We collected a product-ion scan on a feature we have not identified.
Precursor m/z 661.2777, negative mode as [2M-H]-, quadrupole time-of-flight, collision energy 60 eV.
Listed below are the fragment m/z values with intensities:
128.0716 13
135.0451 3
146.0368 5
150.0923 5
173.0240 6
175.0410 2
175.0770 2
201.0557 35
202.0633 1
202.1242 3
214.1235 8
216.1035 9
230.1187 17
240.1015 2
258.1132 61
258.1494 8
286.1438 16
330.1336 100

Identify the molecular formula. C18H21NO5
Top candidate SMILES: O=C(O)C1CCCCN1C(=O)C1CC1c1ccc2c(c1)OCCO2
